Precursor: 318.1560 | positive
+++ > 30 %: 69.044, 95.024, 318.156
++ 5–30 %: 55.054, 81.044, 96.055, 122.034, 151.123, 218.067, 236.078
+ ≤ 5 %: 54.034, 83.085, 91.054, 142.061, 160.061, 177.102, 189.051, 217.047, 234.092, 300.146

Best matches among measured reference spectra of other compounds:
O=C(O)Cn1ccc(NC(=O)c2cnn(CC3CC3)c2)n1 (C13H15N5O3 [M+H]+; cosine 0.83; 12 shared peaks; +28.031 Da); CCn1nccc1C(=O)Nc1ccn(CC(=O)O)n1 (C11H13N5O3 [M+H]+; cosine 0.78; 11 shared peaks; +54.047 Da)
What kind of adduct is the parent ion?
[M+H]+
Molecular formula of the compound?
C15H19N5O3
Q: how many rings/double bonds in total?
9
Identify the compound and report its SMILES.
O=C(O)Cn1ccc(NC(=O)c2cnn(C3CCCCC3)c2)n1
Exam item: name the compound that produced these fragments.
2-[3-(1-cyclohexyl-1H-pyrazole-4-amido)-1H-pyrazol-1-yl]acetic acid
Instrument:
Orbitrap ID-X
CE:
NCE 15/20/30/60 merged
